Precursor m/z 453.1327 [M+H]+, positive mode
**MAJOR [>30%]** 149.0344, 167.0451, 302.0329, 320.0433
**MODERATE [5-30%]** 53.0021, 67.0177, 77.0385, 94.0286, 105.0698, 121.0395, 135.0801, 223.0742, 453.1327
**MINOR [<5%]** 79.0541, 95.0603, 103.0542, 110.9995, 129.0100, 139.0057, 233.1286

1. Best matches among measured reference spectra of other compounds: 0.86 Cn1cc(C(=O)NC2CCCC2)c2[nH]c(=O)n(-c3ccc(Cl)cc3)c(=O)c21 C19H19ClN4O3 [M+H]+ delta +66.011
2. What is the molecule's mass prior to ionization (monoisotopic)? 452.1251
3. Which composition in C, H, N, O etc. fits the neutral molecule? C23H21ClN4O4
4. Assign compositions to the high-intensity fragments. 302.0329 C14H9ClN3O3+; 149.0344 C7H5N2O2+; 135.0801 C9H11O+; 105.0698 C8H9+; 53.0021 C3HO+
5. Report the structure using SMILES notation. COc1ccccc1CCNC(=O)c1cn(C)c2c(=O)n(-c3ccc(Cl)cc3)c(=O)[nH]c12
6. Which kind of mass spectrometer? Orbitrap ID-X, MSn scans merged into one pseudo-MS2
7. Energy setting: stepped or merged NCE 20/30/40/60
